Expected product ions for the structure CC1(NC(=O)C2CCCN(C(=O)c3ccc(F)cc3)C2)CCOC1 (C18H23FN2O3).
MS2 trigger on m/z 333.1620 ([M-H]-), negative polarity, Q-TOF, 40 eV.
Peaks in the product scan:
peaks = [
    (95.031,100),
    (138.035,3),
    (138.037,16),
    (164.049,4),
    (164.052,11),
    (182.118,41),
    (182.124,32),
    (194.118,8),
    (202.059,6),
    (204.082,4),
    (206.098,46),
    (206.103,26),
    (333.160,27)
]
Ion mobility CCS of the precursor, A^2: 179.8
